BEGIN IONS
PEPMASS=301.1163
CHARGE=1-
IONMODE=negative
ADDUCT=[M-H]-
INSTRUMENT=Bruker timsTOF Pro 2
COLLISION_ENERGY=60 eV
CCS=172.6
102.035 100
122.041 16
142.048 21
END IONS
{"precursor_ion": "C17H15F2N2O-", "formula": "C17H16F2N2O", "rdbe": "10", "smiles": "c1c(NC(=O)C2Cc3ccccc3CN2)cccc1C(F)F"}
